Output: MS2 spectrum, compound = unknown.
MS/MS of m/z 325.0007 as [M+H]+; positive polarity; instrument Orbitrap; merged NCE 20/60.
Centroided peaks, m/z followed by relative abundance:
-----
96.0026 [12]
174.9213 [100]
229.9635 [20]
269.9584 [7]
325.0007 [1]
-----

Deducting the [M+H]+ adduct from the precursor gives 325.0007 - 1.0073 = 323.9934 Da.
The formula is C13H13BrN2OS (+0.7 ppm, RDBE 8).
Breaking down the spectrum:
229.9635 C8H9BrNS+, loss of C5H5NO
174.9213 C5H4BrS+, loss of C8H10N2O
96.0026 C5H4S+, loss of C8H10BrN2O
Which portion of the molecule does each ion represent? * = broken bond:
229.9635 *C1CN(Cc2ccc(Br)s2)C1
174.9213 *Cc1ccc(Br)s1
96.0026 *Cc1ccc(*)s1
Annotation: Brc1ccc(CN2CC(Oc3ccncc3)C2)s1, C13H13BrN2OS
